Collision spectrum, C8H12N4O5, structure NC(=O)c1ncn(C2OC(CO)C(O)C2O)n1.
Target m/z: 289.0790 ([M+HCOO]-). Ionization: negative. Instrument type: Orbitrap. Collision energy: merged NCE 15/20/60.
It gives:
{"mz_array": [111.0308, 68.0250, 41.9981, 44.9978, 243.0726], "intensity_array": [100, 15, 13, 11, 10], "label": ["C3H3N4O-", "C2H2N3-", "CNO-", "", "C8H11N4O5-"]}
